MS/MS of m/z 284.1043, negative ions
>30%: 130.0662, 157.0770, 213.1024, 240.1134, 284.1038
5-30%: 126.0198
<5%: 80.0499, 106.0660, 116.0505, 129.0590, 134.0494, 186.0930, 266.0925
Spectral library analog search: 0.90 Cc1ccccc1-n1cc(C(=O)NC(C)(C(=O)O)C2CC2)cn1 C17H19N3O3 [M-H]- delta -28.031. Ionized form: [M-H]-. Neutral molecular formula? C15H15N3O3. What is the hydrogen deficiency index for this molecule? 10. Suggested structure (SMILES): C1CC1(NC(=O)c1cnn(-c2ccccc2C)c1)C(=O)O. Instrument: Bruker timsTOF Pro 2. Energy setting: 20 eV. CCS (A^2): 177.0.
